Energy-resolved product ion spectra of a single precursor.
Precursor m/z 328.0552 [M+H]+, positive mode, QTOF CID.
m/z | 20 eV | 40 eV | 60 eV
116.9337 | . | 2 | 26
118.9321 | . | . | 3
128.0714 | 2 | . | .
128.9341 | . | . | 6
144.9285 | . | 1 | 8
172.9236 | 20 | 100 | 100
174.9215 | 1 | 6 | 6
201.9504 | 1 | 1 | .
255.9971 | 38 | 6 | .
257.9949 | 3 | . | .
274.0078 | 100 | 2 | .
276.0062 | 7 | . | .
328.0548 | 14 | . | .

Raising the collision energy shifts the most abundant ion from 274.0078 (C10H13BrNO3+) to 172.9236 (C5H2BrO2+).
fragments: 274.0078 C10H13BrNO3+; 255.9971 C10H11BrNO2+; 172.9236 C5H2BrO2+; 116.9337 C3H2Br+
formula: C14H18BrNO3
smiles: O=C(c1occc1Br)N1CCCC(OCC2CC2)C1
